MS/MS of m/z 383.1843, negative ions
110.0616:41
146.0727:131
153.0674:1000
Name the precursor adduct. [M-H]-. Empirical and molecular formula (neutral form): C19H24N6O3. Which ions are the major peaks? 153.0674 C7H9N2O2-; 146.0727 C8H8N3-; 110.0616 C6H8NO-. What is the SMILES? Cc1nn(C)c2ncc(C(=O)NCCCN3C(=O)NC4(CCCC4)C3=O)cc12. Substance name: N-(3-{2,4-dioxo-1,3-diazaspiro[4.4]nonan-3-yl}propyl)-1,3-dimethyl-1H-pyrazolo[3,4-b]pyridine-5-carboxamide. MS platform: Bruker timsTOF Pro 2. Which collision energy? 60 eV. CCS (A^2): 193.2.
